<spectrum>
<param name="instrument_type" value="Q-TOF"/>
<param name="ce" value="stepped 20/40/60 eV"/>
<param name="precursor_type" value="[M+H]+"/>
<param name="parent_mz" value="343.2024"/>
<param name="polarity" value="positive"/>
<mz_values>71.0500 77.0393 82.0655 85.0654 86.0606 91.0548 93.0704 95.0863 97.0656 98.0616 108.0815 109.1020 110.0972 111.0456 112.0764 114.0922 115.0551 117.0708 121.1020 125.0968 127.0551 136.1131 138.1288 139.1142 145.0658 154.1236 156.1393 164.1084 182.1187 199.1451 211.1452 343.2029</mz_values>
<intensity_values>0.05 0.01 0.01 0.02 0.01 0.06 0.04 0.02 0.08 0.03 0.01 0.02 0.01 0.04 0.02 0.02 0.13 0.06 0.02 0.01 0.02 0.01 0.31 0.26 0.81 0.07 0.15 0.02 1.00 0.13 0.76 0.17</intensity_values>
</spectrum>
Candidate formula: C20H26N2O3
Please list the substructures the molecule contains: urea; benzene ring; furan
Enter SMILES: Cc1oc2ccccc2c1CNC(=O)N1CC(C)(C)C1C1CCCO1
